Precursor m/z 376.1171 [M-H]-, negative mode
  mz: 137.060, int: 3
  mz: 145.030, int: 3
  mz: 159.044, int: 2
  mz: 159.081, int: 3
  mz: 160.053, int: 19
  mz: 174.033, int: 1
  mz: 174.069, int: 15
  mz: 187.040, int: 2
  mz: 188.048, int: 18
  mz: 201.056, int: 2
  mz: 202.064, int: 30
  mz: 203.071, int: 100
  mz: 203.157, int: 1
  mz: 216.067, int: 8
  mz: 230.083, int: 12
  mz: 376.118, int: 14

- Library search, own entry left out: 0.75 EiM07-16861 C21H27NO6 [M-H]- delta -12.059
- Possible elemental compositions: C20H18F3NO3 (+1.3 ppm), C9H22Cl2FN9O2 (-3.7 ppm), C16H22F3N3S2 (+9.7 ppm); 106 CHNOPSFCl formulas within 10 ppm
- Which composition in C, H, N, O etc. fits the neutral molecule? C20H18F3NO3
- In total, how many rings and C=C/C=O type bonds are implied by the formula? 11
- Resolved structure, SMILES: CCc1cc2c(CN(C)Cc3cc(F)c(F)c(F)c3)cc(=O)oc2cc1O
- MS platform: Bruker timsTOF Pro 2
- Energy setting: 40 eV
- CCS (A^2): 188.6
